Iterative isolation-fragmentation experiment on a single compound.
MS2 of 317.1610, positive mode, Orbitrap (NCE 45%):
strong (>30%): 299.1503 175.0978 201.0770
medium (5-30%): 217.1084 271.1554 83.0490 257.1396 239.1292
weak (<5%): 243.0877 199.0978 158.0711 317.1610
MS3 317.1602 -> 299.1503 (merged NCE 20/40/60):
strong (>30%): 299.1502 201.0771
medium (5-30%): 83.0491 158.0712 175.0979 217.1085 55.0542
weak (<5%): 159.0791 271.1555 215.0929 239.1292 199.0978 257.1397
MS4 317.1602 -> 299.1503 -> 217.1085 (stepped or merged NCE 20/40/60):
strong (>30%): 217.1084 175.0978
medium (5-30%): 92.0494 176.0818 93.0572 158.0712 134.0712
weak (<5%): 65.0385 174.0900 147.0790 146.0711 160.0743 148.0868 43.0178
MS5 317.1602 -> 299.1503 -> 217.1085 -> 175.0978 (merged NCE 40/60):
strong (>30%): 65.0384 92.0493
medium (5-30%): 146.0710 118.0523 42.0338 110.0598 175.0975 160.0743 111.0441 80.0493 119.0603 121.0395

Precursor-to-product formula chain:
C16H21N4O3+ -(H2O)-> C16H19N4O2+ -(C5H6O)-> C11H13N4O+ -(C2H2O)-> C9H11N4+
Question: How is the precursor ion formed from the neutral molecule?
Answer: [M+H]+
Question: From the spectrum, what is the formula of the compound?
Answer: C16H20N4O3
Question: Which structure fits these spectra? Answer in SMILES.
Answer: Cn1cnnc1-c1cccc(NC(=O)CC(C)(C)CC(=O)O)c1
Question: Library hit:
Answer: 3,3-dimethyl-5-{[3-(4-methyl-4H-1,2,4-triazol-3-yl)phenyl]amino}-5-oxopentanoic acid
